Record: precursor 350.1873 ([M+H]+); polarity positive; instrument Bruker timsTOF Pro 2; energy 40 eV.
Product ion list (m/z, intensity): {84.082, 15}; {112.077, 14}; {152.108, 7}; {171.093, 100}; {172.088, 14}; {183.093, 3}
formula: C21H23N3O2
smiles: O=C(Nc1ccncc1-c1ccccc1)C1CCCN(C(=O)C2CC2)C1
